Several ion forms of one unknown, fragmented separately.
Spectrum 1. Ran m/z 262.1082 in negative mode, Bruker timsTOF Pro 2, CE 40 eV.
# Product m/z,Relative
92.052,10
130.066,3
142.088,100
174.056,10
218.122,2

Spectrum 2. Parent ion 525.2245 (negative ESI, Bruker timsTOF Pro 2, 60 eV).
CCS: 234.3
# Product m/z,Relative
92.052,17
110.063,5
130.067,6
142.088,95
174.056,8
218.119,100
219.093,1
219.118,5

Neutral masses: 263.1155 from 262.1082 as [M-H]-; 263.1159 from 525.2245 as [2M-H]-.
Formula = C14H17NO4
Fragments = from the [M-H]- precursor, 174.056 C10H8NO2-, 142.088 C7H12NO2-, 130.066 C9H8N-, 92.052 C6H6N-
Smiles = COCC1(C(=O)Nc2cccc(C(=O)O)c2)CCC1
